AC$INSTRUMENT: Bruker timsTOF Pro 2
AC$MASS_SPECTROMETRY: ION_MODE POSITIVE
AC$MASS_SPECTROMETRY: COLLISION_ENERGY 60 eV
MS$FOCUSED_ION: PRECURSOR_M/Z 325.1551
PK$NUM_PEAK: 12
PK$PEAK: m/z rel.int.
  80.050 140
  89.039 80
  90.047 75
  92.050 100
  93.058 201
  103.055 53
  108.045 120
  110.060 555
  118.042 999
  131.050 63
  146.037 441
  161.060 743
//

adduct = [M+H]+
neutral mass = 324.1474
formula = C19H20N2O3
fragments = 161.060 C10H9O2+; 146.037 C9H6O2+; 118.042 C8H6O+; 110.060 C6H8NO+; 108.045 C6H6NO+; 93.058 C6H7N+; 92.050 C6H6N+; 80.050 C5H6N+
smiles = O(C)c1ccc2oc(CNC3CCOC3c3cccnc3)cc2c1
